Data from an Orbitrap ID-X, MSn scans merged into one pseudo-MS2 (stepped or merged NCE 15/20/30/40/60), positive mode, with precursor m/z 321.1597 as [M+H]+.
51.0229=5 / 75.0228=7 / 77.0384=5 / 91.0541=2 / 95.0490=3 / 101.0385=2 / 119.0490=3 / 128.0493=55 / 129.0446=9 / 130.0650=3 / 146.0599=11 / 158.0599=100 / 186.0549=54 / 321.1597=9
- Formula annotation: C20H20N2O2
- Structure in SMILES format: c1ccc2cccc(OCC(=O)Nc3c(C)cc(C)cc3C)c2n1
